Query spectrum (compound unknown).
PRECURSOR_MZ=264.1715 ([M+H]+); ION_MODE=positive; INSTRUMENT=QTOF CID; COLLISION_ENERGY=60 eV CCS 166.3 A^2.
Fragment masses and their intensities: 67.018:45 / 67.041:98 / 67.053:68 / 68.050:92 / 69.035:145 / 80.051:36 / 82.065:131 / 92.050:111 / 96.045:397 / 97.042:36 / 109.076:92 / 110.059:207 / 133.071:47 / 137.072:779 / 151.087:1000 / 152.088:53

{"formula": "C14H21N3O2", "smiles": "n1c(C)[nH]c(=O)c(CCC(=O)NC(C)C2CC2)c1C"}
